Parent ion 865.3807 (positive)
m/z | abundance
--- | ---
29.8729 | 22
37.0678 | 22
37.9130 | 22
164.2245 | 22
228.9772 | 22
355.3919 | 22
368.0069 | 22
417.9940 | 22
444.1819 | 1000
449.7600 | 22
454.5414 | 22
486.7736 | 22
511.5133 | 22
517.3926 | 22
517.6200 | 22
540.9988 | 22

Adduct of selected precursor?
[2M+Na]+
Which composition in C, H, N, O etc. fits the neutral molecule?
C23H27N5OS
MS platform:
Bruker timsTOF Pro 2
Collision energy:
60 eV
Collision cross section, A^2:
276.0
